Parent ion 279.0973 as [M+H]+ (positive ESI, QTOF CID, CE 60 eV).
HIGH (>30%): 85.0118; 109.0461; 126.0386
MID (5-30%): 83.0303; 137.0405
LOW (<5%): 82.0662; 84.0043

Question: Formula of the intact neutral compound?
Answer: C14H15FN2OS
Question: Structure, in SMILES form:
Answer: Cc1ccc(F)c(C(=O)NC(C)c2csc(C)n2)c1
Question: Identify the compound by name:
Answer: 2-fluoro-5-methyl-N-[1-(2-methyl-1,3-thiazol-4-yl)ethyl]benzamide
